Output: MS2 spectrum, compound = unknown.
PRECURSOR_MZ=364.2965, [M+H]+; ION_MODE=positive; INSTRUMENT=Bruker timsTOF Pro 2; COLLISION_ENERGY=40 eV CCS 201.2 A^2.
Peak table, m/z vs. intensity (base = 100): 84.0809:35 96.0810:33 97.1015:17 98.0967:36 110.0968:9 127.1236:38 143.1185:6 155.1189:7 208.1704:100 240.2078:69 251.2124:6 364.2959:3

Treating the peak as [M+H]+ leaves a neutral of 364.2965 - 1.0073 = 363.2892 Da.
A 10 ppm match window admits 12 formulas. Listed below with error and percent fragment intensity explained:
C14H37N9S -0.1 ppm, 47%
C21H37N3O2 +1.8 ppm, 100%
C14H34FN9O +6.0 ppm, 72%
C16H35F2N7 -8.2 ppm, 47%
C17H33N9 +9.2 ppm, 47%
Given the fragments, C21H37N3O2 is the most plausible formula (+1.8 ppm; RDBE 5).
Interpreting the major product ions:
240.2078 C13H26N3O+, loss of C8H12O
208.1704 C13H22NO+, loss of C8H16N2O
127.1236 C7H15N2+, loss of C14H23NO2
98.0967 C6H12N+, loss of C15H26N2O2
84.0809 C5H10N+, loss of C16H28N2O2
Here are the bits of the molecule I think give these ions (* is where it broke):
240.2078 *N1CC(C)C(CNCC(=O)NCC2CCC2)C1
208.1704 *C1CN(C(=O)CC2CCCCC2)CC1C
127.1236 *CNCC1CN(*)CC1C
98.0967 *CC1CN(*)CC1C
With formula C21H37N3O2, the structure that explains the spectrum is CC1CN(C(=O)CC2CCCCC2)CC1CNCC(=O)NCC1CCC1.
